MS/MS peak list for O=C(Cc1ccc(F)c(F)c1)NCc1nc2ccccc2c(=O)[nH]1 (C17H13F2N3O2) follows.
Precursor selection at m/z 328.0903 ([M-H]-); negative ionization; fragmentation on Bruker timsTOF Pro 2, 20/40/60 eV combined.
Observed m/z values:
[145.0407,88]
[174.0672,1000]
[328.0915,50]
CCS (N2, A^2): 177.3
